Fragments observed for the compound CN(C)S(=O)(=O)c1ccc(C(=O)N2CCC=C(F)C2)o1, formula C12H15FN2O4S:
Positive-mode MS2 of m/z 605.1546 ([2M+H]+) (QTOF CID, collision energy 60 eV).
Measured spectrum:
202.017,100 C7H8NO4S+
154.069,3
138.056,20
128.050,3 C9H6N+
110.060,27 C6H8NO+
100.056,13 C5H7FN+
85.046,4 C5H6F+
